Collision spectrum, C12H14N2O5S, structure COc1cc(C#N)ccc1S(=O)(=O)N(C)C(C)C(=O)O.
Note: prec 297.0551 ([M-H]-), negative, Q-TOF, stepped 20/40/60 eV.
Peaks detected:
+++ (30-100%): 102.0357 [C7H4N-]; 132.0462 [C8H6NO-]; 196.0076 [C8H6NO3S-]; 225.0341 [C9H9N2O3S-]. ++ (5-30%): 118.0300 [C7H4NO-]; 148.0411; 181.9916 [C7H4NO3S-]; 297.0553 [C12H13N2O5S-]. + (0-5%): 133.0165; 146.0489; 161.0728.
CCS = 161.5
